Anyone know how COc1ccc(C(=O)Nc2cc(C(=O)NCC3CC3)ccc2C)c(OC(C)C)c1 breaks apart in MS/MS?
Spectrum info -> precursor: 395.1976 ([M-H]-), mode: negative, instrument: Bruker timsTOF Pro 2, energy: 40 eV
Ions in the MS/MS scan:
LOW ABUNDANCE, ≤ 5 %: [241.0752 354.1700]
LESS ABUNDANT, 5–30 %: [229.0983 135.0087 320.1166 123.0453 132.0453 310.1333 108.0222 337.1204 323.1048 321.1250 335.1407]
ABUNDANT, > 30 %: [353.1518 203.1188 338.1279]
CCS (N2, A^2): 208.0
